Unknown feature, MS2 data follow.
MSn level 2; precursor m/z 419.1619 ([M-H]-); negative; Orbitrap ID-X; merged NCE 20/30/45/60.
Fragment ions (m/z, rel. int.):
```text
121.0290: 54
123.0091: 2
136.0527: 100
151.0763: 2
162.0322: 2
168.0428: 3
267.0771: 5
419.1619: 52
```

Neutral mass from [M-H]-: 419.1619 + 1.0073 = 420.1692 Da.
Formula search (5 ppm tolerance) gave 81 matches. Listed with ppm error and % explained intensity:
C17H24N8O3S -0.1 ppm, 100%
C19H27F3N2O3S -0.6 ppm, 100%
C21H25FN2O6 -1.2 ppm, 100%
C24H24N2O5 +1.6 ppm, 100%
Coverage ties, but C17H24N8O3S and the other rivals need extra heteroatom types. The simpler C24H24N2O5 is right (+1.6 ppm; RDBE 14).
Can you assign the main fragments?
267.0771 C15H11N2O3-, loss of C9H12O2
136.0527 C8H8O2-, loss of C16H15N2O3
121.0290 C7H5O2-, loss of C17H18N2O3
Which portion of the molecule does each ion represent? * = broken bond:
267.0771 *C(=O)Nc1ccc2c(c1)CN(C(=O)c1ccco1)CC2
136.0527 *c1ccc(OC)c(OC)c1
Spectrum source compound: c1ccc(C(=O)N2CCc3ccc(NC(=O)Cc4ccc(OC)c(OC)c4)cc3C2)o1, C24H24N2O5.
